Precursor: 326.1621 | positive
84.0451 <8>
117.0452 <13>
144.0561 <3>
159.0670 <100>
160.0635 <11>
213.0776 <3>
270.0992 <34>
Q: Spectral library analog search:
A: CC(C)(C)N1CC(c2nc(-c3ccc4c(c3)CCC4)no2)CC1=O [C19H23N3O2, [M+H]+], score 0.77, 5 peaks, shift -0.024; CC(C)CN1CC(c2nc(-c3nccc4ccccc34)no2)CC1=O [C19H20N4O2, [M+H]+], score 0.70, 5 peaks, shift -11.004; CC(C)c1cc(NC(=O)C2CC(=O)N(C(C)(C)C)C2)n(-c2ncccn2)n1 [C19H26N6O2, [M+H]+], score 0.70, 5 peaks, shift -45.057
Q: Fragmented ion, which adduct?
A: [M+H]+
Q: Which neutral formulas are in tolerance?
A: C11H25Cl2N7 (-0.1 ppm), C17H19N5O2 (+2.9 ppm), C11H21F2N5O4 (-4.1 ppm), C16H23NO6 (+7.0 ppm); 30 CHNOPSFCl formulas within 10 ppm
Q: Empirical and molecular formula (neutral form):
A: C17H19N5O2
Q: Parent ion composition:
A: C17H20N5O2+
Q: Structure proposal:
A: CC(C)(C)N1CC(c2nc(-c3nccc4[nH]ccc34)no2)CC1=O
Q: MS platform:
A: Bruker timsTOF Pro 2
Q: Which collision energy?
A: 40 eV
Q: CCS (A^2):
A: 183.3
